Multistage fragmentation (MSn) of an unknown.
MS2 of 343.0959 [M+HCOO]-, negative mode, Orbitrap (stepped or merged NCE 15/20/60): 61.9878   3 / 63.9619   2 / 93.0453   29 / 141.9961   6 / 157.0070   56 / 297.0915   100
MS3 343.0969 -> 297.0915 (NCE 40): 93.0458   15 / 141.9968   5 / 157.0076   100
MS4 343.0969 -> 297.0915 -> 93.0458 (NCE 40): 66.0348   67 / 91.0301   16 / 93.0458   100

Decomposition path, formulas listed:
C14H19N2O6S- -(CH2O2)-> C13H17N2O4S-
From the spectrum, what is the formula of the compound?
C13H18N2O4S
Resolved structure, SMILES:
c1ncccc1S(=O)(=O)NCC1CCC(C(=O)O)CC1
